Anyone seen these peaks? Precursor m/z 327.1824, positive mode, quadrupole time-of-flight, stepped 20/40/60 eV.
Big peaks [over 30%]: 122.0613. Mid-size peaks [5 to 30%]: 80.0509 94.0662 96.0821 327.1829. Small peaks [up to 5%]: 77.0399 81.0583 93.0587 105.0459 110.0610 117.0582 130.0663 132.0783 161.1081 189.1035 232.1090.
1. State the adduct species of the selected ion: [M+H]+
2. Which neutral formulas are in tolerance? C11H22N10S (+0.5 ppm), C15H23FN4O3 (-0.9 ppm), C18H22N4O2 (+2.6 ppm), C10H26N6O4S (+4.6 ppm), C15H23F5N2 (-9.2 ppm); 33 CHNOPSFCl formulas within 10 ppm
3. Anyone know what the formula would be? C18H22N4O2
4. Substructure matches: amide, lactam, pyridine
5. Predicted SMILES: Cc1ccn(C)c1C(=O)NCC1CC(=O)N(C)C1c1ccncc1
